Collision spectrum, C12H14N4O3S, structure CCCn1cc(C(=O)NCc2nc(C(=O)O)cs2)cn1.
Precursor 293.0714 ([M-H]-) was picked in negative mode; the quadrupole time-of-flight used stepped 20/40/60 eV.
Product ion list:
TALL (> 30 %): 249.081
MEDIUM (5–30 %): 111.002,112.009,113.018,208.055
SHORT (≤ 5 %): 215.094,222.071,293.072
CCS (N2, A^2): 166.7
